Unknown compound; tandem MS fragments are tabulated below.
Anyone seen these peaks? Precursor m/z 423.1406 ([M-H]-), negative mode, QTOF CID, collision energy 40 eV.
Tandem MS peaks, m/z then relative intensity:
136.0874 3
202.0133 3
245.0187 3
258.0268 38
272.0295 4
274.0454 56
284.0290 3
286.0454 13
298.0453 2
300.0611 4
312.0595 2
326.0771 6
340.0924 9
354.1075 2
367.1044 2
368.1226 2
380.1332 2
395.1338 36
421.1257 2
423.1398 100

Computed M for [M-H]-: 423.1406 + 1.0073 = 424.1479
210 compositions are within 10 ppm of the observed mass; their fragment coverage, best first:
C21H21FN6OS -0.7 ppm, 100%
C19H23F2N4O3P +0.7 ppm, 100%
C14H21N10O4P -1.4 ppm, 99%
C11H25ClF3N8O2P 0.0 ppm, 98%
C20H23ClF2N4O2 +0.3 ppm, 97%
Tied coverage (C21H21FN6OS / C19H23F2N4O3P). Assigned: C21H21FN6OS | -0.7 ppm | RDBE 14
My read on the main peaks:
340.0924 C18H15FN3OS-, loss of C3H5N3
326.0771 C17H13FN3OS-, loss of C4H7N3
300.0611 C15H11FN3OS-, loss of C6H9N3
286.0454 C14H9FN3OS-, loss of C7H11N3
274.0454 C13H9FN3OS-, loss of C8H11N3
272.0295 C13H7FN3OS-, loss of C8H13N3
245.0187 C12H6FN2OS-, loss of C9H14N4
Structural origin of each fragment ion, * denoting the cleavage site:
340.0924 *C1CCCN(Cc2nc3cc(-c4ccc(F)cc4)sc3c(=O)[nH]2)C1
326.0771 *CCCN(C*)Cc1nc2cc(-c3ccc(F)cc3)sc2c(=O)[nH]1
274.0454 *N(*)Cc1nc2cc(-c3ccc(F)cc3)sc2c(=O)[nH]1
272.0295 *N(*)Cc1nc2cc(-c3ccc(F)cc3)sc2c(=O)[nH]1
In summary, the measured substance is Cc1nc(C2CCCN(Cc3nc4cc(-c5ccc(F)cc5)sc4c(=O)[nH]3)C2)n[nH]1, of composition C21H21FN6OS.
